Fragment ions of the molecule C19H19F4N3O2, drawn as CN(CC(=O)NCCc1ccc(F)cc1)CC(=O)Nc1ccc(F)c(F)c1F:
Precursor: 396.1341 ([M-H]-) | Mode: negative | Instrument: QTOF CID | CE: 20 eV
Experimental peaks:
0-5%: 127.052 [C5H7N2O2-]; 234.082; 396.133 [C19H18F4N3O2-]
5-30%: 376.128 [C19H17F3N3O2-]
30-100%: 146.023 [C6H3F3N-]; 249.105 [C13H14FN2O2-]
